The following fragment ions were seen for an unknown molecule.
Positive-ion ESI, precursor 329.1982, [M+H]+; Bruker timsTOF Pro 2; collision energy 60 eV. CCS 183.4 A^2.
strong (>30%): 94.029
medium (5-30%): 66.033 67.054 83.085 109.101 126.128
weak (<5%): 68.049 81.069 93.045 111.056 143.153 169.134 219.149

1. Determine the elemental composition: C18H24N4O2
2. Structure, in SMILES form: O=C(NCC(NC(=O)c1ccc[nH]1)C1CCCCC1)c1ccc[nH]1
